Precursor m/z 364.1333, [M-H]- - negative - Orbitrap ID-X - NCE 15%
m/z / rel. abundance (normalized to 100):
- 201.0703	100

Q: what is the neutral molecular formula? C17H23N3O4S. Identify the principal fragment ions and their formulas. 201.0703 C8H13N2O2S-. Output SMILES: Cn1nc(CC)c(S(=O)(=O)NC(C(=O)O)c2cccc(C)c2)c1CC.
